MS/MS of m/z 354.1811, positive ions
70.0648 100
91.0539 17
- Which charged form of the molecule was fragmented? [M+H]+
- Give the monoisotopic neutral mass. 353.1739
- Candidate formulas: C20H23N3O3 (-0.3 ppm), C17H27ClF3NO (+1.4 ppm), C15H26F3N3OS (-3.0 ppm), C15H32ClN3S2 (+3.4 ppm); 22 CHNOPSFCl formulas within 5 ppm
- Elemental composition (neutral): C20H23N3O3
- Which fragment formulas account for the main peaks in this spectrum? 91.0539 C7H7+, 70.0648 C4H8N+
- Compound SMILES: COc1ccc(N(C)C(=O)C2CCCN2C(=O)Cc2ccccc2)cn1
- Instrument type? Orbitrap ID-X
- Energy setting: 60% (normalized)
